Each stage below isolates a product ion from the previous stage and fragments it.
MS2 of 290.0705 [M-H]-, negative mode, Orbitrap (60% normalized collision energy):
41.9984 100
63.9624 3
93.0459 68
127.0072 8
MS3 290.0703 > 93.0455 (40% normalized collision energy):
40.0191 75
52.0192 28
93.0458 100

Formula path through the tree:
C14H13ClN3O2- -(C9H8ClNO2)-> C5H5N2-
Q: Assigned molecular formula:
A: C14H14ClN3O2
Q: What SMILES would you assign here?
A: COc1cc(Cl)ccc1C(=O)N1CCc2nc[nH]c2C1
Q: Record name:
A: 5-(4-CHLORO-2-METHOXYBENZOYL)-4,5,6,7-TETRAHYDRO-1H-IMIDAZO[4,5-C]PYRIDINE
